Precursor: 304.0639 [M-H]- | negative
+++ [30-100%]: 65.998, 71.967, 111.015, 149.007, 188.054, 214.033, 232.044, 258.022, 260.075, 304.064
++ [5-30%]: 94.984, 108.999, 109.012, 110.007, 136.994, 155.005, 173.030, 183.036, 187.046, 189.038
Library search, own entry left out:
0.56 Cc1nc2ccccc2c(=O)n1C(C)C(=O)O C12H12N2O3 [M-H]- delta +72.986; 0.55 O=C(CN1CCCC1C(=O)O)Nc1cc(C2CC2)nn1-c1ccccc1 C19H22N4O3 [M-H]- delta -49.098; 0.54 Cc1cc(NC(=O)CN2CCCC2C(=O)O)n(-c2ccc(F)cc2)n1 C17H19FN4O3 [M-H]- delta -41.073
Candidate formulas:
C15H15NO4S (-3.3 ppm), C19H7N5 (+3.4 ppm), C11H8F5N5 (+3.9 ppm); 27 CHNOPSFCl formulas within 5 ppm
Based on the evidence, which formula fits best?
C15H15NO4S
Top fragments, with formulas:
260.075 C14H14NO2S-; 232.044 C12H10NO2S-; 214.033 C12H8NOS-; 188.054 C11H10NS-; 111.015 C5H5NS-
What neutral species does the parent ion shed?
CO2 (carbon dioxide) to 260.075
Structural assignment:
CCOC(=O)c1c(C)[nH]c(=O)c(Sc2ccccc2)c1O
Which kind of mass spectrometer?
Orbitrap ID-X, MSn scans merged into one pseudo-MS2
Which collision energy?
NCE 20/40/45/60 merged
